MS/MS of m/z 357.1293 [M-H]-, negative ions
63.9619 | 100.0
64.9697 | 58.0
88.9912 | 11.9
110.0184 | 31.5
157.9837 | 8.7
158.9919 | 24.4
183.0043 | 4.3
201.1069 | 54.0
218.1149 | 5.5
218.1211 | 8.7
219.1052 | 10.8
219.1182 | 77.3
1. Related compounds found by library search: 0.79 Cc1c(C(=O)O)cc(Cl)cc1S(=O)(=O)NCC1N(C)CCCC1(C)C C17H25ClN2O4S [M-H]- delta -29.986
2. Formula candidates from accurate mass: C16H23FN2O4S (+0.9 ppm), C9H20F6N6S (-2.4 ppm), C13H25Cl2FN4O2 (+7.6 ppm); 88 CHNOPSFCl formulas within 10 ppm
3. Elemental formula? C16H23FN2O4S
4. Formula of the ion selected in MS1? C16H22FN2O4S-
5. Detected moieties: carboxylic acid; tertiary amine; sulfonamide; benzene ring; piperidine; aryl fluoride
6. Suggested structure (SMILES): CC1(C)CCCN(CCNS(=O)(=O)c2cc(F)cc(C(=O)O)c2)C1
7. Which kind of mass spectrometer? Bruker timsTOF Pro 2
8. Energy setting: 60 eV
9. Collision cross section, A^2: 190.5
